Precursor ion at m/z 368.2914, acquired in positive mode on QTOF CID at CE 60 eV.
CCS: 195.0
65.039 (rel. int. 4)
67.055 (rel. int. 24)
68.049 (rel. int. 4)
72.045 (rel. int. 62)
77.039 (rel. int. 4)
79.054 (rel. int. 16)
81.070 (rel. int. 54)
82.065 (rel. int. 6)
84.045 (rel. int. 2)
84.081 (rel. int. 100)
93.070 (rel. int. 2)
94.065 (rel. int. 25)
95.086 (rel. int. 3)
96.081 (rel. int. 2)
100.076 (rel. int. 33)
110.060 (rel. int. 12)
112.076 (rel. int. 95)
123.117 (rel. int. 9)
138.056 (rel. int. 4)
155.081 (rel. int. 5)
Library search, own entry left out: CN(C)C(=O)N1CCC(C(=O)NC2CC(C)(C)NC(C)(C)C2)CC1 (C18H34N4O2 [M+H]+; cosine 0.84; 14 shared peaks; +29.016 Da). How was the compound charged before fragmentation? [M+H]+. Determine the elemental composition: C20H37N3O3. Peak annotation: 112.076 C6H10NO+, 100.076 C5H10NO+, 94.065 C6H8N+, 84.081 C5H10N+, 81.070 C6H9+, 79.054 C6H7+, 72.045 C3H6NO+, 67.055 C5H7+. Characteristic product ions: 84.081 = tetrahydropyridinium (piperidine type). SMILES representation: CCN(CC)C(=O)N1CCC(C(=O)NCC(C)(O)C2CCCCC2)CC1.
